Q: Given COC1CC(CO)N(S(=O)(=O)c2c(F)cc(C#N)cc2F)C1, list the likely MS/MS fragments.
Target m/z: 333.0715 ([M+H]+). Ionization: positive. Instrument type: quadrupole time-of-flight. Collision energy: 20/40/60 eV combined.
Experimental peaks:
BEGIN PEAKS
{68.050, 17} "C4H6N+"
{80.050, 15} "C5H6N+"
{82.066, 16} "C5H8N+"
{83.073, 9} "C5H9N+"
{88.019, 11}
{98.061, 9} "C5H8NO+"
{99.068, 76} "C5H9NO+"
{113.084, 43} "C6H11NO+"
{126.016, 47}
{138.016, 16} "C7H2F2N+"
{154.011, 80}
{166.022, 21}
{201.978, 82} "C7H2F2NO2S+"
{219.004, 14} "C7H5F2N2O2S+"
{231.003, 13} "C8H5F2N2O2S+"
{245.019, 10} "C9H7F2N2O2S+"
{257.019, 26} "C10H7F2N2O2S+"
{283.035, 100} "C12H9F2N2O2S+"
{301.045, 32} "C12H11F2N2O3S+"
{315.061, 27} "C13H13F2N2O3S+"
END PEAKS
CCS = 165.2
